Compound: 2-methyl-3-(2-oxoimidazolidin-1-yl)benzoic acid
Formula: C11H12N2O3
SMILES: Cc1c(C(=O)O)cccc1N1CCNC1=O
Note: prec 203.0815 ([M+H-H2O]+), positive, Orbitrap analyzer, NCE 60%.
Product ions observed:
dominant (30-100%): m/z 117.057
intermediate (5-30%): m/z 79.054, 90.046, 91.054, 95.049, 104.049, 105.069, 130.065
